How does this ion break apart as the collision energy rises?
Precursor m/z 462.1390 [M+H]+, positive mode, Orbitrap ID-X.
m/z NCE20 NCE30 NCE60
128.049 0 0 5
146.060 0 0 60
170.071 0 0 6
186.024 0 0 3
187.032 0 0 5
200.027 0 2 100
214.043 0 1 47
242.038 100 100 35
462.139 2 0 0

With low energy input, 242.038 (C12H8N3OS+) is the prominent product ion; with high energy input, 200.027 (C10H6N3S+) is.
Question: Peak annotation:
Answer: 242.038 C12H8N3OS+; 214.043 C11H8N3S+; 200.027 C10H6N3S+; 146.060 C9H8NO+
Question: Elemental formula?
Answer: C24H20FN5O2S
Question: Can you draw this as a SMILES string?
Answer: O=C(CSc1nnc2ccc3ccccc3n12)N1CCC(c2noc3ccc(F)cc23)CC1
